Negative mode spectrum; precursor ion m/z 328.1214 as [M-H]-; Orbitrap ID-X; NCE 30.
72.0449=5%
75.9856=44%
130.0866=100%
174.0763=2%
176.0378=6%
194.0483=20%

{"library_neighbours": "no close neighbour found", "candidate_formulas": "C16H16FN5O2 (-0.4 ppm), C13H25F2NO2S2 (-2.4 ppm), C18H20ClN3O (-2.5 ppm), C15H23NO5S (-3.1 ppm), C13H17F2N5O3 (-3.9 ppm); 22 CHNOPSFCl formulas within 5 ppm", "formula": "C15H23NO5S", "rdbe": "5", "smiles": "O=S(=O)(CCc1ccc(OC)cc1)NCC1(O)CCOCC1"}
